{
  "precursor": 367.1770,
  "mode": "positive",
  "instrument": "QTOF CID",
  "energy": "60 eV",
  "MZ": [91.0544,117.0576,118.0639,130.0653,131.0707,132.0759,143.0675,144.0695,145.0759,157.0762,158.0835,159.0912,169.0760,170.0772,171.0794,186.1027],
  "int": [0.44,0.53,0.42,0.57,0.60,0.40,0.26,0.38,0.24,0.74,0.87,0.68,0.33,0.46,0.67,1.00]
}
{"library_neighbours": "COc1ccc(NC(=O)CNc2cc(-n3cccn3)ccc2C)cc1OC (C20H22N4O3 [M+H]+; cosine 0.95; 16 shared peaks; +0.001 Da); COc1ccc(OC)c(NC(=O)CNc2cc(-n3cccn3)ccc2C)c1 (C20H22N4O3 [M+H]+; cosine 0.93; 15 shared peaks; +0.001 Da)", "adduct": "[M+H]+", "formula": "C20H22N4O3", "fragments": "186.1027 C11H12N3+; 159.0912 C10H11N2+; 158.0835 C10H10N2+; 157.0762 C10H9N2+; 130.0653 C9H8N+", "smiles": "c1c(OC)cc(NC(=O)CNc2cc(-n3cccn3)ccc2C)cc1OC"}
